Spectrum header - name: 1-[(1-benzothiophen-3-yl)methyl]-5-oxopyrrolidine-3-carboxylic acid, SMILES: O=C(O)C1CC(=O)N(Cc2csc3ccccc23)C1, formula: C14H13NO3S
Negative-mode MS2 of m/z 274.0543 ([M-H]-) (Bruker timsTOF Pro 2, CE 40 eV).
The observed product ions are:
133.0120 999
162.0383 372
135.0267 130
188.0170 70
135.0314 65
160.0221 45
185.0411 27
187.0559 25
CCS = 167.3
